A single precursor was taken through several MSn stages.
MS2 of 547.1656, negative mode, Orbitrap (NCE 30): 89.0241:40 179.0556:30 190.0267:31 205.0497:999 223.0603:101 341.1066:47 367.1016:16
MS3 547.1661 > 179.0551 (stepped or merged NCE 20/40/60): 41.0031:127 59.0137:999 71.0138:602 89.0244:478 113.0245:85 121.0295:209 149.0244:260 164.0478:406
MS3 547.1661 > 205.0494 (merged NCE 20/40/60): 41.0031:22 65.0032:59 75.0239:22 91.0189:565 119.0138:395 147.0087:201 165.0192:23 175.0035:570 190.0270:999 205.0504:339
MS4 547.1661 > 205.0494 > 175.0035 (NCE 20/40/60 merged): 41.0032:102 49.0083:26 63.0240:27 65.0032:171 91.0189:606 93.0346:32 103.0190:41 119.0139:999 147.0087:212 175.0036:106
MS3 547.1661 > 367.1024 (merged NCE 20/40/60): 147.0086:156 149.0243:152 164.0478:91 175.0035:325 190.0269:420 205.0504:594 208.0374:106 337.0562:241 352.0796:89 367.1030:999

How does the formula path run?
C23H31O15- -(C17H20O9)-> C6H11O6-
C23H31O15- -(C12H22O11)-> C11H9O4- -(C2H6)-> C9H3O4-
C23H31O15- -(C6H12O6)-> C17H19O9-
Q: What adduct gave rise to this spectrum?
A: [M-H]-
Q: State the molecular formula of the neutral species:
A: C23H32O15
Q: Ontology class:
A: Hydroxycinnamic acids and derivatives
Q: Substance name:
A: Sibiricose A6
Q: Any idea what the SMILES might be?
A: O(C)c1cc(C=CC(=O)OC2C(O)C(CO)OC2(CO)OC2OC(CO)C(O)C(O)C2O)cc(OC)c1O
